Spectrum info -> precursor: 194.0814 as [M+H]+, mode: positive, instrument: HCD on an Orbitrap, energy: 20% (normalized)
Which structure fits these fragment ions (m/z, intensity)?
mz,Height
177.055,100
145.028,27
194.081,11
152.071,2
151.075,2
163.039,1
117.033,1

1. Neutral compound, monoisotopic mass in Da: 193.0739
2. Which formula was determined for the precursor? C10H12NO3+
3. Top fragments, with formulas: 177.055 C10H9O3+; 145.028 C9H5O2+
4. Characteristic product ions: 177.055 = feruloyl acylium
5. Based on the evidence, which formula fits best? C10H11NO3
6. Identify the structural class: Phenylpropanoids and polyketides > Cinnamic acids and derivatives > Hydroxycinnamic acids and derivatives
7. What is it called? Ferulamide
8. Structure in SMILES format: O(C)c1cc(C=CC(N)=O)ccc1O
